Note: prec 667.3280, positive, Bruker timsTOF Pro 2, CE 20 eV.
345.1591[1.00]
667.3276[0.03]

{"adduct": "[2M+Na]+", "formula": "C17H23FN2O3", "rdbe": "7"}
